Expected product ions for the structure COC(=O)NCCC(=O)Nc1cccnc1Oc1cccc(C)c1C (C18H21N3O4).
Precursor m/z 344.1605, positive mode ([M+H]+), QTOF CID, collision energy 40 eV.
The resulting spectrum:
70.030;3.5
81.046;6.0
88.040;50.5
98.024;8.5
105.070;5.7
109.041;5.7
130.051;3.0
170.098;2.5
187.124;2.5
200.095;3.2
215.118;100.0
251.119;7.0
Ion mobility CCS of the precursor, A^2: 181.9
